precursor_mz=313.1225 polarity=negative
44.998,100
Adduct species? [M+HCOO]-
Which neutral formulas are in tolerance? C13H20N2O2S (-0.9 ppm), C11H22FO4P (+1.2 ppm), C8H21ClN6S (+2.3 ppm); 9 CHNOPSFCl formulas within 5 ppm
MolecularFormula: C13H20N2O2S
Give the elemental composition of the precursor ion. C14H21N2O4S-
Identify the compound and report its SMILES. Cc1ccsc1CNC(=O)NCC1CCOCC1
MS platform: Orbitrap ID-X
CE: 60% (normalized)
